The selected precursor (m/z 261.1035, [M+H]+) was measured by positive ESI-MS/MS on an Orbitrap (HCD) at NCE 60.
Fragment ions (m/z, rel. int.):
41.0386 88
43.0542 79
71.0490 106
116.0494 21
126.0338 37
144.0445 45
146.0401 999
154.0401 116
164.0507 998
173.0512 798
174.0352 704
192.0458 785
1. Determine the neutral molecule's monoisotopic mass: 260.0961
2. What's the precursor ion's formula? C14H14FN2O2+
3. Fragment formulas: 174.0352 C10H5FNO+, 173.0512 C10H6FN2+, 146.0401 C9H5FN+
4. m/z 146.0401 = C9H5FN+
5. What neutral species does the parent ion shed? C4H8O2 (C4H8O2) to 173.0512
6. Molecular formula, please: C14H13FN2O2
7. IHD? 9
8. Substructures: amide, benzene ring, pyridine, aryl fluoride
9. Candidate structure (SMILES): O=C(NC1CCOC1)c1cc(F)cc2cccnc12
